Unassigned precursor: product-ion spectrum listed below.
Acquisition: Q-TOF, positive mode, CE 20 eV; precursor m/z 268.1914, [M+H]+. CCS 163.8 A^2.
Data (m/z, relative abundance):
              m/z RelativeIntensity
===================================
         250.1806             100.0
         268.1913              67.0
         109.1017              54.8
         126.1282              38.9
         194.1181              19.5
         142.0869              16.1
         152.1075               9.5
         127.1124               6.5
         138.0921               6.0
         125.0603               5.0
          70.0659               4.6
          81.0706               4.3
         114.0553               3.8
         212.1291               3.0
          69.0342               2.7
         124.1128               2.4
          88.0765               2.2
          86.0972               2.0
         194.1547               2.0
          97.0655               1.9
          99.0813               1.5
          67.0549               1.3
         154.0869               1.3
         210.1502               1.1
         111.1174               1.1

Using [M+H]+, the arithmetic 268.1914 - 1.0073 gives 267.1841 Da for M.
Within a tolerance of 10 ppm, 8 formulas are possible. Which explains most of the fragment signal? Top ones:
C15H25NO3 +2.5 ppm, 98%
C10H26ClN5O +5.7 ppm, 42%
C9H26N5O2P +6.4 ppm, 60%
Going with C15H25NO3 here - most fragments fit it, +2.5 ppm off, RDBE 4.
Fragments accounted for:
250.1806 C15H24NO2+, loss of water (H2O)
194.1181 C11H16NO2+, loss of C4H10O
152.1075 C9H14NO+, loss of C6H12O2
142.0869 C7H12NO2+, loss of C8H14O
127.1124 C8H15O+, loss of C7H11NO2
126.1282 C8H16N+, loss of C7H10O3
109.1017 C8H13+, loss of C7H13NO3
Here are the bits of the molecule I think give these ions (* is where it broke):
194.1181 *C(NC(=O)C1CCOC1C=C)C(*)(C)C
142.0869 *NC(=O)C1CCOC1C=C
127.1124 *C1CC(C)(C)OC1(C)C
Final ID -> C=CC1OCCC1C(=O)NC1CC(C)(C)OC1(C)C | C15H25NO3
A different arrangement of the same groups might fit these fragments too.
